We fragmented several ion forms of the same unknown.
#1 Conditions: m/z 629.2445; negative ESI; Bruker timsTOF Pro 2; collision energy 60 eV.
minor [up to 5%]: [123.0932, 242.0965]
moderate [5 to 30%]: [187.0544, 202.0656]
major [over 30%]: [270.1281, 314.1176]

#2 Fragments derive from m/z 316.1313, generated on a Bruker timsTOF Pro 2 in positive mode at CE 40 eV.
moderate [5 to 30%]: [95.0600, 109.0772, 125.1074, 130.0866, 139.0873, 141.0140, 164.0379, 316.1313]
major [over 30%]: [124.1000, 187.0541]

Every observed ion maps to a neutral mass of 315.1259 from 629.2445 as [2M-H]-; 315.1240 from 316.1313 as [M+H]+.
Give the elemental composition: C13H21N3O4S
Exercise: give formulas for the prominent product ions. from the [M+H]+ precursor, 187.0541 C7H11N2O2S+, 164.0379 C5H10NO3S+, 125.1074 C7H13N2+, 124.1000 C7H12N2+, 109.0772 C6H9N2+
Q: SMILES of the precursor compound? C1(C(=O)O)CCN(S(=O)(=O)c2c(C)nn(CC)c2C)CC1
